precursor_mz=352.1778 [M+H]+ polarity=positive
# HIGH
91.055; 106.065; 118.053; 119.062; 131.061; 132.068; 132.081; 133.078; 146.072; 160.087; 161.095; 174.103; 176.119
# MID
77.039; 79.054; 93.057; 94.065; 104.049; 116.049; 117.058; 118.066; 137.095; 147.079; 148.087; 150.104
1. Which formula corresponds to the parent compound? C19H21N5O2
2. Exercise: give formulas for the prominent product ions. 176.119 C10H14N3+; 133.078 C8H9N2+; 132.068 C8H8N2+; 131.061 C8H7N2+; 118.053 C7H6N2+
3. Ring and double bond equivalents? 12
4. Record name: 2-(2-{2-[6-(dimethylamino)pyridazin-3-yl]pyrrolidin-1-yl}-2-oxoethoxy)benzonitrile
5. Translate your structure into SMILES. CN(C)c1ccc(C2CCCN2C(=O)COc2ccccc2C#N)nn1
6. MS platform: Bruker timsTOF Pro 2
7. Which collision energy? 60 eV
8. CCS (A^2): 181.3
